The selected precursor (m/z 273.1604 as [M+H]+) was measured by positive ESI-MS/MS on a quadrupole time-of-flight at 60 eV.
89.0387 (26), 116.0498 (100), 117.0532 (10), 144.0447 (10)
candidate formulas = C16H20N2O2 (+2.4 ppm), C13H24ClF3 (+4.6 ppm), C11H21ClN6 (+5.5 ppm); 13 CHNOPSFCl formulas within 10 ppm
formula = C16H20N2O2
smiles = COC1(C)CCCN(C(=O)c2ccc3[nH]ccc3c2)C1
